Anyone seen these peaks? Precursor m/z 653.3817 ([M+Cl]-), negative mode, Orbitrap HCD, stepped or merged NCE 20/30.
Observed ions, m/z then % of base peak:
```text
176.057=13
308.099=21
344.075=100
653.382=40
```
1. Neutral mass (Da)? 618.4132
2. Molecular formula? C36H58O8
3. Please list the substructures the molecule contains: alcohol, glycoside
4. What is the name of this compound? Prosapogenin D
5. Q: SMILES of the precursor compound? CC1OC(OC2CCC3(C)C(CCC4(C)C3C=CC3=C5CC(C)(C)CCC5(CO)C(O)CC34C)C2(C)CO)C(O)C(O)C1O
